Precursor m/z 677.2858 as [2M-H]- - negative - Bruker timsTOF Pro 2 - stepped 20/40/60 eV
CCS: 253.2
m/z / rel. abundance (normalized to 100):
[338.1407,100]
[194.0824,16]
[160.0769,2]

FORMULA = C20H21NO4
FRAGMENTS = 338.1407 C20H20NO4-, 194.0824 C10H12NO3-
SMILES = COc1cccc(C(CC(=O)O)NC(=O)C2CCc3ccccc32)c1
